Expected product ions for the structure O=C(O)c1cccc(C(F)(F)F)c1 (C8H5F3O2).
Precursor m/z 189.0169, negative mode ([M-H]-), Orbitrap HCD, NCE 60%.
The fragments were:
m (5-30%): 68.9951 [CF3-], 75.0235 [C6H3-], 85.0078 [C7H-], 125.0202 [C7H3F2-]
s (30-100%): 105.0140 [C7H2F-], 145.0263 [C7H4F3-]
